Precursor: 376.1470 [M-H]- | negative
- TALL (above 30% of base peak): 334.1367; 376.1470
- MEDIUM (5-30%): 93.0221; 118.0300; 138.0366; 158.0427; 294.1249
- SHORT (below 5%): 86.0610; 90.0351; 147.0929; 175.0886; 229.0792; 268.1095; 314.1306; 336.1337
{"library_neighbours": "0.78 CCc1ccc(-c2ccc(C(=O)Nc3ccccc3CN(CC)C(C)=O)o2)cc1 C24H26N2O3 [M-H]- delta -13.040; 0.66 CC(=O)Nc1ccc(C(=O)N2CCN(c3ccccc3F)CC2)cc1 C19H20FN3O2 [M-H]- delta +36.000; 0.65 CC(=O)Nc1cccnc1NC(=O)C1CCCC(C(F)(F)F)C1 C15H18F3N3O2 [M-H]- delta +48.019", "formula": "C19H21F2N3O3", "precursor_ion": "C19H20F2N3O3-", "smiles": "CCN(Cc1ccccc1NC(=O)c1ccnc(OCC(F)F)c1)C(C)=O", "instrument": "Bruker timsTOF Pro 2", "collision_energy": "stepped 20/40/60 eV", "ccs": "196.2"}
